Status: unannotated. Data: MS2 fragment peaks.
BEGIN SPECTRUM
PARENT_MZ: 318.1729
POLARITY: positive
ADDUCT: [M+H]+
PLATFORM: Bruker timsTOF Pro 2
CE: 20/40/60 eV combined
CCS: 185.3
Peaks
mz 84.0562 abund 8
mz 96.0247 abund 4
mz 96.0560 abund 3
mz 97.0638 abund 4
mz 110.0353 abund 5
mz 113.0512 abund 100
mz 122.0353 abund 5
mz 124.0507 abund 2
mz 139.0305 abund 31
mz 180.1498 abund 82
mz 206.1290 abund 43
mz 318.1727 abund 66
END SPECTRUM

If [M+H]+ is correct, the neutral compound is 318.1729 - 1.0073 = 317.1656 Da.
We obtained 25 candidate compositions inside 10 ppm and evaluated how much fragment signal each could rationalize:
C16H20FN5O +1.4 ppm, 100%
C13H21F2N5O2 -2.2 ppm, 100%
C14H25FN3O2P -3.8 ppm, 100%
C13H24FN5OS -9.3 ppm, 100%
Fragment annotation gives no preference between C16H20FN5O and C13H21F2N5O2; C16H20FN5O is the formula (+1.4 ppm, RDBE 9).
Observed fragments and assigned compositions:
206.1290 C11H16N3O+, loss of C5H5FN2
180.1498 C10H18N3+, loss of C6H3FN2O
139.0305 C6H4FN2O+, loss of C10H17N3
122.0353 C5H4N3O+, loss of C11H17FN2
113.0512 C5H6FN2+, loss of C11H15N3O
110.0353 C4H4N3O+, loss of C12H17FN2
84.0562 C3H6N3+, loss of C13H15FN2O
Bond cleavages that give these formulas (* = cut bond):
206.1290 *C(=O)Nc1cc(CC2CCCCC2)n[nH]1
180.1498 *Nc1cc(CC2CCCCC2)n[nH]1
139.0305 *C(=O)Nc1ccncc1F
122.0353 *Cc1cc(NC(*)=O)[nH]n1
We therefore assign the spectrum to C1CCC(Cc2cc(NC(=O)Nc3ccncc3F)[nH]n2)CC1, a compound of formula C16H20FN5O.
